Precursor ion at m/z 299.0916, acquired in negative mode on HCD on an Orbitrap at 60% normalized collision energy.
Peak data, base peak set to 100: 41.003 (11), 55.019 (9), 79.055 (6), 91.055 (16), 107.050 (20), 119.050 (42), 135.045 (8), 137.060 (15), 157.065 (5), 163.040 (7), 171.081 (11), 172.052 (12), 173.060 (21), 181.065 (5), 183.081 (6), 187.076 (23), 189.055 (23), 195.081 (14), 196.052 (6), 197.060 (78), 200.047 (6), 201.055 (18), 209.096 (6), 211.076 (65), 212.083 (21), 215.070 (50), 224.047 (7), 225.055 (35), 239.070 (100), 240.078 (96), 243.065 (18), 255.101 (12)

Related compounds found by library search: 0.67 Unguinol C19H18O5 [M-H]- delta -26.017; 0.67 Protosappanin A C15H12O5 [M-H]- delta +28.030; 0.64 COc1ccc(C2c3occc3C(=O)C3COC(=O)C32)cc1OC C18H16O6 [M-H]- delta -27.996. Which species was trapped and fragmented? [M-H]-. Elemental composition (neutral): C17H16O5. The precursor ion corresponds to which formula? C17H15O5-. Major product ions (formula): 240.078 C15H12O3-; 239.070 C15H11O3-; 225.055 C14H9O3-; 211.076 C14H11O2-; 119.050 C8H7O-. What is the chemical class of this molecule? Phenylpropanoids and polyketides / Depsides and depsidones. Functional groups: lactone; phenol; benzene ring. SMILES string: Cc1cc(O)c(C)c2c1Oc1c(C)c(O)cc(C)c1C(=O)O2.
